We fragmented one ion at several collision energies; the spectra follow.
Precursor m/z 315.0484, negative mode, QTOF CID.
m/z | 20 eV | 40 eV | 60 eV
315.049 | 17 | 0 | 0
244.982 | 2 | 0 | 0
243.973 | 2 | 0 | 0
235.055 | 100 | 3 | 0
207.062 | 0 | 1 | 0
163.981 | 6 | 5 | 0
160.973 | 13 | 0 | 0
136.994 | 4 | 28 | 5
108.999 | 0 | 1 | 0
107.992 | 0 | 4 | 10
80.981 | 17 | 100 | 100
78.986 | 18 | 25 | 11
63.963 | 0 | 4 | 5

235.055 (C11H11N2O2S-) dominates at low energy and 80.981 (C4HS-) at high energy.
ADDUCT: [M-H]-
FRAGMENTS: 235.055 C11H11N2O2S-, 160.973 C5H5O2S2-, 136.994 C6H3NOS-, 107.992 C5H2NS-, 80.981 C4HS-, 78.986 CH3O2S-
FORMULA: C12H16N2O4S2
SMILES: CS(=O)(=O)c1cc(C(=O)NCC(=O)N2CCCC2)cs1
